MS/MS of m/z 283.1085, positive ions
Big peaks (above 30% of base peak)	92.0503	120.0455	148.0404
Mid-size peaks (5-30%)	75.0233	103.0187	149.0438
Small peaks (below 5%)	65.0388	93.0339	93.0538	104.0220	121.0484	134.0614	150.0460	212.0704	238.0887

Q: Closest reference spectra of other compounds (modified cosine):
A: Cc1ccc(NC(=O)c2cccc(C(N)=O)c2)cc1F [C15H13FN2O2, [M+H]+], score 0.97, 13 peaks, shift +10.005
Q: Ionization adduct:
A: [M+H]+
Q: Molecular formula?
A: C16H14N2O3
Q: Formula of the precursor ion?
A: C16H15N2O3+
Q: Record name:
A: 3-(3,4-dihydro-2H-1,4-benzoxazine-4-carbonyl)benzamide
Q: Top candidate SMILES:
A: NC(=O)c1cccc(C(=O)N2CCOc3ccccc32)c1
Q: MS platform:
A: Bruker timsTOF Pro 2
Q: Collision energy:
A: 40 eV
Q: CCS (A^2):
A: 164.2
